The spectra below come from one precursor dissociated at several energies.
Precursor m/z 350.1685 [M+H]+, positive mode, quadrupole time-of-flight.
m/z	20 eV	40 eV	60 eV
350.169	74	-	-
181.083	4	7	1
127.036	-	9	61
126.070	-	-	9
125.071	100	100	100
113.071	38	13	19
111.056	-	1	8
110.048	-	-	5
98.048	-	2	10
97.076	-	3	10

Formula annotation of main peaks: 127.036 C7H5F2+; 125.071 C6H9N2O+; 113.071 C5H9N2O+; 98.048 C4H6N2O+; 97.076 C5H9N2+
Give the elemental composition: C18H21F2N3O2
Please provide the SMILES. COc1nn(C)cc1CNC(=O)C1(c2cc(F)cc(F)c2)CCCC1
